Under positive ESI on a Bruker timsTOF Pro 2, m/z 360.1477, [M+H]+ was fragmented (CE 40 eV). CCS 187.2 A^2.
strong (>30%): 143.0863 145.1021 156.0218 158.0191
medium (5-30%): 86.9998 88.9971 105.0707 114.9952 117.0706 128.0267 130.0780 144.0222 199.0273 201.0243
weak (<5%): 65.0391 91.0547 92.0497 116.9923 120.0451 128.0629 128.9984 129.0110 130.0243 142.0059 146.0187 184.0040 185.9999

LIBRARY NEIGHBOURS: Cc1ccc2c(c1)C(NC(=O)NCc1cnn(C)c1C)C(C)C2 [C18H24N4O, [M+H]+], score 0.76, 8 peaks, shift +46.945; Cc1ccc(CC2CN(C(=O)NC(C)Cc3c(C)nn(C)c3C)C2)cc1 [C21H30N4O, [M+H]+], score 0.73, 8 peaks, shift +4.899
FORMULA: C19H22ClN3O2
PRECURSOR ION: C19H23ClN3O2+
FRAGMENTS: 156.0218 C7H7ClNO+; 145.1021 C11H13+; 143.0863 C11H11+
SMILES: COc1ncc(CNC(=O)N2CC(Cc3cccc(C)c3)C2)cc1Cl
NAME: N-[(5-chloro-6-methoxypyridin-3-yl)methyl]-3-[(3-methylphenyl)methyl]azetidine-1-carboxamide
